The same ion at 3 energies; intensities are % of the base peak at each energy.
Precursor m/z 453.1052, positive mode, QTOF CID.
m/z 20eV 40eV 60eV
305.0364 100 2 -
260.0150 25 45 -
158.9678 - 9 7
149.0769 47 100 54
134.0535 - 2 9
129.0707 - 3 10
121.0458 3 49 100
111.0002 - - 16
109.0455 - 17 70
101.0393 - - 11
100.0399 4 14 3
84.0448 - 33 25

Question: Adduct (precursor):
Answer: [M+H]+
Question: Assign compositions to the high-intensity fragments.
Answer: 149.0769 C10H10F+, 121.0458 C8H6F+, 109.0455 C7H6F+, 100.0399 C4H6NO2+, 84.0448 C4H6NO+
Question: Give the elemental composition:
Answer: C21H22ClFN2O4S
Question: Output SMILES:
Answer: O=C(NC1(c2ccc(F)cc2)CCC1)C1CN(S(=O)(=O)c2ccccc2Cl)CCO1
Question: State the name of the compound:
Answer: 4-(2-chlorobenzenesulfonyl)-N-[1-(4-fluorophenyl)cyclobutyl]morpholine-2-carboxamide
